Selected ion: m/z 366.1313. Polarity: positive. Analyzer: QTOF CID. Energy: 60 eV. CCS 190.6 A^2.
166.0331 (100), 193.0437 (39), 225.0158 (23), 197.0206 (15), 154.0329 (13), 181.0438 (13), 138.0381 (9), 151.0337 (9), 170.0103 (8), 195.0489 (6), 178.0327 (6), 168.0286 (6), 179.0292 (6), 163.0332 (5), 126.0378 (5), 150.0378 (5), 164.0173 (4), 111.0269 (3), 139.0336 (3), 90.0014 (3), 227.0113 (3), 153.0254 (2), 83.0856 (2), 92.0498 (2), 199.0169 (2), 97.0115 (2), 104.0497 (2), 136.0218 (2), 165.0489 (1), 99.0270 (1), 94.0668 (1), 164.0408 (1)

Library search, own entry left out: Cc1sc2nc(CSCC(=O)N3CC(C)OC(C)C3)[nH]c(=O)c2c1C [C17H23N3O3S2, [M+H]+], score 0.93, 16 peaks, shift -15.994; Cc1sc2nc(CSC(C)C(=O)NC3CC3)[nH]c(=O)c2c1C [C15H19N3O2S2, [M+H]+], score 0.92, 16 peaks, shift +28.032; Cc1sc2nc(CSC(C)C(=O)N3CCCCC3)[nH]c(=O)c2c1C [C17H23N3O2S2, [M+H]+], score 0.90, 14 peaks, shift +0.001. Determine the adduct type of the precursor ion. [M+H]+. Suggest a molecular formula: C17H23N3O2S2. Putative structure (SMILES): Cc1sc2nc(CSCC(=O)NC3CCCCC3)[nH]c(=O)c2c1C.
